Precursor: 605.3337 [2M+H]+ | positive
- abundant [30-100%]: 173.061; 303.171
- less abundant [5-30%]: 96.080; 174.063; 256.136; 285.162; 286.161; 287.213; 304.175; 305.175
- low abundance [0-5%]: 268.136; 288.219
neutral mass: 302.1630
formula: C17H22N2O3
fragments: 303.171 C17H23N2O3+, 285.162 C17H21N2O2+, 256.136 C16H18NO2+, 173.061 C11H9O2+, 96.080 C6H10N+
smiles: c12cc(C)c(C)cc1c(C(=O)N1CCC(O)(CN)CC1)co2
instrument: Bruker timsTOF Pro 2
collision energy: stepped 20/40/60 eV
ccs: 247.8
